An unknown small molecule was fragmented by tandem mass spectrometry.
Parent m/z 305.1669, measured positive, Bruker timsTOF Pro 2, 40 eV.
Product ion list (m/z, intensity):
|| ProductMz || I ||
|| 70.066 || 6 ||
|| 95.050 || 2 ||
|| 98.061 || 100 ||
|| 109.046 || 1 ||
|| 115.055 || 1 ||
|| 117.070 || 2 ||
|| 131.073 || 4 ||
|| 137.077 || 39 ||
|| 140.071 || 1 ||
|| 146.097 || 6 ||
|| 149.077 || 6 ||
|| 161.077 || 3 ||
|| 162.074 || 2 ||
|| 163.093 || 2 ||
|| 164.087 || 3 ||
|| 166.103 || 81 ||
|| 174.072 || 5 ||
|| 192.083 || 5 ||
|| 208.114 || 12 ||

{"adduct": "[M+H]+", "formula": "C17H21FN2O2", "smiles": "Cc1cc(F)cc2c1CN(C(=O)CC1CCCC(=O)N1)CC2"}
